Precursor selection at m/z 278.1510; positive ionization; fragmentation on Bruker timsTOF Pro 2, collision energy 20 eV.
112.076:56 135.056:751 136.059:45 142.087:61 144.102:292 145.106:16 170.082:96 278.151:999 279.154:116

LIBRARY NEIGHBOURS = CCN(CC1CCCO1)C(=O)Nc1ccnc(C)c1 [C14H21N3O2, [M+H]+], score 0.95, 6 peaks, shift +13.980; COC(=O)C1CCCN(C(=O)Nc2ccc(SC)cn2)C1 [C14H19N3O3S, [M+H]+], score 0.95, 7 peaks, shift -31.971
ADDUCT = [M+H]+
CANDIDATE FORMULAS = C12H24NO4P (-2.1 ppm), C14H19N3O3 (+3.9 ppm), C14H19F4N (-5.9 ppm), C9H20ClN7O (+7.0 ppm), C9H19F4N3O2 (+8.6 ppm); 12 CHNOPSFCl formulas within 10 ppm
FORMULA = C14H19N3O3
FRAGMENTS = 170.082 C8H12NO3+; 144.102 C7H14NO2+; 142.087 C7H12NO2+; 135.056 C7H7N2O+; 112.076 C6H10NO+
SMILES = N1(C(=O)NCc2ccncc2)CCC(C(=O)OC)CC1
NAME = methyl 1-{[(pyridin-4-yl)methyl]carbamoyl}piperidine-4-carboxylate
